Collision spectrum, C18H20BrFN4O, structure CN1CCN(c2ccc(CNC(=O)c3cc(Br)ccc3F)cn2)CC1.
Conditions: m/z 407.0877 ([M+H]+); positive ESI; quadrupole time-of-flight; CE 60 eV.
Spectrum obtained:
HIGH (>30%): m/z 134.084 [C8H10N2+] / 133.076 [C8H9N2+] / 106.066 / 200.935 [C7H3BrFO+] / 148.088
MID (5-30%): m/z 350.029 / 121.076 [C7H9N2+] / 149.071 / 121.064 / 132.069 / 151.087 / 107.060 [C6H7N2+] / 119.060 [C7H7N2+] / 92.050 [C6H6N+]
Collision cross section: 195.6
